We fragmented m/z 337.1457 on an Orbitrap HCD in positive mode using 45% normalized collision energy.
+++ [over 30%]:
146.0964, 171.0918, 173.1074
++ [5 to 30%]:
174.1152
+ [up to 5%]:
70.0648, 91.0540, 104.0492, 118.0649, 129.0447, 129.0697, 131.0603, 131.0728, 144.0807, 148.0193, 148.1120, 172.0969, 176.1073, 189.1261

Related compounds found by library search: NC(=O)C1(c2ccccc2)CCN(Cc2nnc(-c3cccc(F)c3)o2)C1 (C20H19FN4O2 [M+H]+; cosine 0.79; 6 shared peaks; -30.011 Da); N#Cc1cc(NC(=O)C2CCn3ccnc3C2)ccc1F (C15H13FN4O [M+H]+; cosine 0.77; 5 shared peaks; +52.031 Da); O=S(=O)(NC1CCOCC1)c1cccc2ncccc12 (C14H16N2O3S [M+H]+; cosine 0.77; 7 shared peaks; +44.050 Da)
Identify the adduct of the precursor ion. [M+H]+
State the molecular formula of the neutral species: C19H17FN4O
What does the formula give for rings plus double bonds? 13
